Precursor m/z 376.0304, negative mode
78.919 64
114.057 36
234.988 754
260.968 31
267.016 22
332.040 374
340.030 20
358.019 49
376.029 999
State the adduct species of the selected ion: [M-H]-
What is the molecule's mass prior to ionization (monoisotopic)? 377.0375
Neutral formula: C16H16BrN3O3
Give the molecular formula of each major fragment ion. 332.040 C15H15BrN3O-, 234.988 C10H8BrN2-, 78.919 Br-
IHD? 10
Does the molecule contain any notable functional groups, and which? carboxylic acid; amide; benzene ring; pyrrolidine; pyrazole; aryl bromide
2D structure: Cc1c(C(=O)N2CCCC2C(=O)O)cnn1-c1ccc(Br)cc1
Instrument: Bruker timsTOF Pro 2
Which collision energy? 20 eV
CCS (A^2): 181.8
